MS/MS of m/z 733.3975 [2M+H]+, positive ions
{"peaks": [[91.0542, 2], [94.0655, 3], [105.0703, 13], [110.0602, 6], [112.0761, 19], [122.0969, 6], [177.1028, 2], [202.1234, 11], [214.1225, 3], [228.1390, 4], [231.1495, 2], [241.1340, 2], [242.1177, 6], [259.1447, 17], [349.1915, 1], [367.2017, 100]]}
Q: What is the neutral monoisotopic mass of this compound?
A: 366.1943
Q: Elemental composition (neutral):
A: C22H26N2O3
Q: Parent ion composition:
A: C44H53N4O6+
Q: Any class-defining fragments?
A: 91.0542 = benzyl/tropylium
Q: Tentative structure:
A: O=C(NCc1cccc(COCc2ccccc2)c1)C1CC2OCCC2N1
Q: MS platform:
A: Bruker timsTOF Pro 2
Q: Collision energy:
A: stepped 20/40/60 eV
Q: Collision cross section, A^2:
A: 258.8
